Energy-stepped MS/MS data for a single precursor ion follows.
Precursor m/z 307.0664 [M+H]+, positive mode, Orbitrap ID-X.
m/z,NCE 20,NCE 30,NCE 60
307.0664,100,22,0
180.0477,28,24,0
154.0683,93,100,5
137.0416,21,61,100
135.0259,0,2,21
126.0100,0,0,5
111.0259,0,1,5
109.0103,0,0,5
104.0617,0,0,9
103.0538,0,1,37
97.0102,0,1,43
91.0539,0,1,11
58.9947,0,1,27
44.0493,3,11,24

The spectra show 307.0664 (C15H16ClN2OS+) as the strongest signal at low energy, with 137.0416 (C8H9S+) taking its place at high energy.
What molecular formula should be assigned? C15H15ClN2OS. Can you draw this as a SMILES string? O=C(Nc1cccc(Cl)c1)N1CCC(c2ccsc2)C1.
